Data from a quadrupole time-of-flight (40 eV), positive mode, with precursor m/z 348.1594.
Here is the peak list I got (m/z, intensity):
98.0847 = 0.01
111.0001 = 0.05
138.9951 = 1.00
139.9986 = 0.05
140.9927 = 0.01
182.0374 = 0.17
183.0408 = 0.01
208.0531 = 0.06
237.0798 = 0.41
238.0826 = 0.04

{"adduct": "[M+H]+", "formula": "C17H22ClN5O", "rdbe": "9", "groups": "amide; tertiary amine; benzene ring; piperazine; aryl chloride", "smiles": "CCn1c(C)nnc1CN1CCN(C(=O)c2ccc(Cl)cc2)CC1"}
